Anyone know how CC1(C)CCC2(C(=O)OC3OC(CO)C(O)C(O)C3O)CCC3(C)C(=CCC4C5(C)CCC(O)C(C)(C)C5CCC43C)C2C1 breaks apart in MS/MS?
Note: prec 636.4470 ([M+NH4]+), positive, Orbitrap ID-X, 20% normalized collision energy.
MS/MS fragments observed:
180.0866 14
191.1792 76
203.1795 10
217.1948 5
249.1847 28
393.3508 6
411.3622 31
439.3563 100
